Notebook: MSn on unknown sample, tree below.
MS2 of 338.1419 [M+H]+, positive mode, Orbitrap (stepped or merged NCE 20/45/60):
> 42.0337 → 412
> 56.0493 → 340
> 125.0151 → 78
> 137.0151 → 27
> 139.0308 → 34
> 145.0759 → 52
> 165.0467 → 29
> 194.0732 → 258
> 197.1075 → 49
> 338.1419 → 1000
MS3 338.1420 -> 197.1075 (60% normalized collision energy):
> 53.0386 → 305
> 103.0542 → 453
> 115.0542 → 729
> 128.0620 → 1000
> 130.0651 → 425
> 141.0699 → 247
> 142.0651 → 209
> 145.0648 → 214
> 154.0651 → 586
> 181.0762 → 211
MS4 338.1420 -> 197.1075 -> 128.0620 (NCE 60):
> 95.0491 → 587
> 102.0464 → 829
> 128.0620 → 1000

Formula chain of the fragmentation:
C20H21ClN3+ -(C7H8ClN)-> C13H13N2+ -(C3H5N2)-> C10H8+
1. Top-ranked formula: C20H20ClN3
2. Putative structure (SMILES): c1(C2(c3ccc(Cl)cc3)CCNCC2)ccc(-c2cn[nH]c2)cc1
